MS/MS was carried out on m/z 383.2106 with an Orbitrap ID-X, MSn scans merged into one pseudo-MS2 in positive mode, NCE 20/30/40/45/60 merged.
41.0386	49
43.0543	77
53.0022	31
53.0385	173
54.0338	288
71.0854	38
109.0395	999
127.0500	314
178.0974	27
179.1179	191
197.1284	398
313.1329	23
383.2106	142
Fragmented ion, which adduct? [M+H]+
Which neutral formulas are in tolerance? C16H32F2N4S2 (-0.8 ppm), C18H30N4O3S (-1.4 ppm), C15H28F2N4O5 (+1.4 ppm); 27 CHNOPSFCl formulas within 5 ppm
Formula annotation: C18H30N4O3S
Which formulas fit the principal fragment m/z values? 179.1179 C10H15N2O+, 109.0395 C5H5N2O+, 54.0338 C3H4N+
Structural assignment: CCC(CC)n1nc(C(=O)N2CCN(C3CCS(=O)(=O)C3)CC2)cc1C
